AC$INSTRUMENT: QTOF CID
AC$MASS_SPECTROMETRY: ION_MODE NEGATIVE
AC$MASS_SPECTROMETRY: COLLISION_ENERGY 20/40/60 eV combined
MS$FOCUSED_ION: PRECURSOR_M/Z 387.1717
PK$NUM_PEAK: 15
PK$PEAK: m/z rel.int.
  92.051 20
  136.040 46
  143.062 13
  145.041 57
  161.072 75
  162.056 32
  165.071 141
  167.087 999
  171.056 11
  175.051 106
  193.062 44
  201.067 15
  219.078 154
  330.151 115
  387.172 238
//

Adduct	[M-H]-
Formula	C24H24N2O3
Smiles	CC(NC(=O)c1ccccc1OCC(N)=O)C(c1ccccc1)c1ccccc1
